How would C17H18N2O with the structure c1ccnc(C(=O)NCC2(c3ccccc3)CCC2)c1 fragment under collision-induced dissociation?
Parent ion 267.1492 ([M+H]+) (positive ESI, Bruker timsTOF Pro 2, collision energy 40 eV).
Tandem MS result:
65.039 2
78.034 15
91.054 100
106.029 6
117.070 3
Ion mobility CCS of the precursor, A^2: 164.5
